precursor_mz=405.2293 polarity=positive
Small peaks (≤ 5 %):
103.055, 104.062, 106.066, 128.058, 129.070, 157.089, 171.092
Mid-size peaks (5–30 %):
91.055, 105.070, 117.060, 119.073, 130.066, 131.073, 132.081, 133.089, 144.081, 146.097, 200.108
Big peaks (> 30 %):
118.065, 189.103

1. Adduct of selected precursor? [M+H]+
2. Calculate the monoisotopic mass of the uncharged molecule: 404.2212
3. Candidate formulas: C24H28N4O2 (+2.0 ppm), C14H26F2N10O2 (+3.0 ppm), C18H32F4O5 (+8.5 ppm); 78 CHNOPSFCl formulas within 10 ppm
4. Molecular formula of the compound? C24H28N4O2
5. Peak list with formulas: 189.103 C11H13N2O+; 119.073 C8H9N+; 118.065 C8H8N+
6. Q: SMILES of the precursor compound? CC(NC(=O)c1cc2cc(C(C)(C)C)ccc2[nH]1)c1cccc(N2CCNC2=O)c1
7. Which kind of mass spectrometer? Bruker timsTOF Pro 2
8. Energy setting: 60 eV
9. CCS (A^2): 210.4
